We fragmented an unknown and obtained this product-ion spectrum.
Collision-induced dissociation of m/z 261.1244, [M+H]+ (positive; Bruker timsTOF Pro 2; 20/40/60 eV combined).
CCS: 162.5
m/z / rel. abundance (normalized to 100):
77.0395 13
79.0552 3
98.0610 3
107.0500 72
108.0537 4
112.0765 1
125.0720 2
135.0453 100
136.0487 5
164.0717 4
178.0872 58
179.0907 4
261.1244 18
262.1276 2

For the [M+H]+ case the neutral comes to 261.1244 - 1.0073 = 260.1171 Da.
Formula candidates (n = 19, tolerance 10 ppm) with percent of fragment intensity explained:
C7H16N8OS +1.3 ppm, 95%
C14H16N2O3 +4.0 ppm, 96%
C9H17ClN6O +7.3 ppm, 95%
C8H17N6O2P +7.9 ppm, 95%
C7H13FN8O2 +9.9 ppm, 95%
Result: C14H16N2O3 explains the most MS/MS signal at +4.0 ppm, RDBE 8.
Diagnostic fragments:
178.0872 C10H12NO2+, loss of C4H5NO
164.0717 C9H10NO2+, loss of C5H7NO
135.0453 C8H7O2+, loss of C6H10N2O
107.0500 C7H7O+, loss of C7H10N2O2
77.0395 C6H5+, loss of C8H12N2O3; phenyl
Structure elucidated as Cc1cc(CN(C)Cc2ccc(C(=O)O)cc2)no1; its formula is C14H16N2O3.
